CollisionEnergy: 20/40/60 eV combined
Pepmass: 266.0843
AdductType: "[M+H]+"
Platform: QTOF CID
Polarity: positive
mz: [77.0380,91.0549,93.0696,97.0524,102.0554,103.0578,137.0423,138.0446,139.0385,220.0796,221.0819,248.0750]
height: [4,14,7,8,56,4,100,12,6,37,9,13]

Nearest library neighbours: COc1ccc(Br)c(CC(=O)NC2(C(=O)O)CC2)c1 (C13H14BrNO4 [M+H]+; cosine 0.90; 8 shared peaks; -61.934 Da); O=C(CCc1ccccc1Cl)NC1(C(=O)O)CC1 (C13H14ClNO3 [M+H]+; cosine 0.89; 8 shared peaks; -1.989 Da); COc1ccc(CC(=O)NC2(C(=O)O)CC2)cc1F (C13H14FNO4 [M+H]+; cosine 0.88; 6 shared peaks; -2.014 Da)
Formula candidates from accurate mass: C13H15NO3S (-0.9 ppm), C7H14F3NO6 (-1.1 ppm), C7H16N5O2PS (+3.0 ppm), C8H15F4NO2S (+4.0 ppm), C9H11N7OS (+9.2 ppm); 20 CHNOPSFCl formulas within 10 ppm
State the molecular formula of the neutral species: C13H15NO3S
Main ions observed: 248.0750 C13H14NO2S+; 220.0796 C12H14NOS+; 137.0423 C8H9S+; 102.0554 C4H8NO2+; 91.0549 C7H7+
What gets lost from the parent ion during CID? H2O (water) to 248.0750, CH2O2 (formic acid (or H2O + CO)) to 220.0796
Connectivity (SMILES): Cc1ccccc1SCC(=O)NC1(C(=O)O)CC1
